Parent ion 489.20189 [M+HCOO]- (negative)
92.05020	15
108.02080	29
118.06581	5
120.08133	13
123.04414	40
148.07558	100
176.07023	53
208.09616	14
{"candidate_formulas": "C12H26F6N8O3 (+1.1 ppm), C21H39Cl2FO2S (+1.1 ppm), C27H28N2O4 (-2.7 ppm), C15H28N10O4S (+4.8 ppm), C21H34Cl2N4O2 (-4.9 ppm); 80 CHNOPSFCl formulas within 5 ppm", "formula": "C27H28N2O4", "fragments": "208.09616 C11H14NO3-; 176.07023 C10H10NO2-; 148.07558 C9H10NO-; 123.04414 C7H7O2-; 108.02080 C6H4O2-", "smiles": "CCN(C(=O)COc1ccccc1OC)C(c1ccc(OC)cc1)c1c[nH]c2ccccc12", "instrument": "Orbitrap ID-X, MSn scans merged into one pseudo-MS2", "collision_energy": "stepped or merged NCE 20/30/40/60"}
